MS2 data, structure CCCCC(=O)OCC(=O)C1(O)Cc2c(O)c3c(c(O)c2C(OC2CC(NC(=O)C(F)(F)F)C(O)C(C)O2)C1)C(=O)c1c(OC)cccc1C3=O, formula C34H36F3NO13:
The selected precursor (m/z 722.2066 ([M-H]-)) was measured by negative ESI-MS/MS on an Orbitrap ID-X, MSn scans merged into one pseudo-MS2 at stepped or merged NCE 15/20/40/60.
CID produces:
Peak m/z	41.998	68.996	101.060	112.001	159.066	172.061	242.064	292.037	293.044	305.043	306.053	319.060	320.032	321.039	335.054	336.063	377.066	479.136
Intensity	100	34	35	65	7	22	99	38	16	16	16	12	24	42	16	18	43	77
ann	CNO-	CF3-	C5H9O2-	C2HF3NO-	C7H11O4-	C7H10NO4-	C8H11F3NO4-	-	C17H9O5-	-	-	C19H11O5-	-	C18H9O6-	-	-	C21H13O7-	-
